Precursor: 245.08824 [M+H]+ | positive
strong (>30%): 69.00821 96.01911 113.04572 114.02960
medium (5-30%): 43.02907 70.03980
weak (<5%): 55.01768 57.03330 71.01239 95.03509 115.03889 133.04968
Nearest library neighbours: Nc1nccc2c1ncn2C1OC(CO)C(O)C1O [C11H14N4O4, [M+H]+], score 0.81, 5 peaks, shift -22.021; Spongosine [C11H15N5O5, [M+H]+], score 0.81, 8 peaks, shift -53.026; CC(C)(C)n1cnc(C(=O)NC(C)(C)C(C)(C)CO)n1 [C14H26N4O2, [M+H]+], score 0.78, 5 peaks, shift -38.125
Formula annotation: C8H12N4O5
Q: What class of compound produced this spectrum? Triazole ribonucleosides and ribonucleotides
SMILES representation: NC(=O)c1ncn(C2OC(CO)C(O)C2O)n1
Molecule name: ribavirin
Exam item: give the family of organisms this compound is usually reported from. Trichocomaceae
Instrument: Orbitrap ID-X, MSn scans merged into one pseudo-MS2
Energy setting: stepped or merged NCE 15/20/40/60
